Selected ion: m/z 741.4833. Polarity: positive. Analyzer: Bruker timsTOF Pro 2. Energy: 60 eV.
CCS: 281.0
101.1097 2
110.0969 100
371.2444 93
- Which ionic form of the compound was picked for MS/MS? [2M+H]+
- What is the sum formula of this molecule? C21H30N4O2
- Functional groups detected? amide, tertiary amine, benzene ring, piperazine, pyrrolidine
- Proposed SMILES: CN1CCN(C(=O)Cc2ccc(NC(=O)C34CCCN3CCC4)cc2)CC1
